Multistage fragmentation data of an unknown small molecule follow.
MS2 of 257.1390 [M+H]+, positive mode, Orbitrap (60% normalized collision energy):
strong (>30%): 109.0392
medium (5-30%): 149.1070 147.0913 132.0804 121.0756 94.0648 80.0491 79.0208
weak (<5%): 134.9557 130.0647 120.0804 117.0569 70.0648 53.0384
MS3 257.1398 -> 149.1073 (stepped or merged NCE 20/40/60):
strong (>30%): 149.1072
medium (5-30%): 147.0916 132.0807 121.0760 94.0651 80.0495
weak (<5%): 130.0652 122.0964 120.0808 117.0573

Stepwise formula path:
C14H17N4O+ -(C5H4N2O)-> C9H13N2+
{"formula": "C14H16N4O", "smiles": "Cc1[nH]ncc1C(=O)N1CCCC1c1cccnc1"}
